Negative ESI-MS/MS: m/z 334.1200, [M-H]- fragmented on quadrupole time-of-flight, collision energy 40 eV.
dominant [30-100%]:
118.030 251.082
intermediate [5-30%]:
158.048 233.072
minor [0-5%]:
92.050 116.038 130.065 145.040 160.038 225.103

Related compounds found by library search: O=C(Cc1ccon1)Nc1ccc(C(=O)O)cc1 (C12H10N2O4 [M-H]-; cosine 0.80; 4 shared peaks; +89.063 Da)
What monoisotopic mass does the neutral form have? 335.1270
What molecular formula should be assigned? C19H17N3O3
Assign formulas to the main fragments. 251.082 C15H11N2O2-; 233.072 C15H9N2O-; 158.048 C9H6N2O-; 118.030 C7H4NO-
What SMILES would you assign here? c1cccc(C(=O)NCc2ccccc2)c1NC(=O)c1cc(C)no1
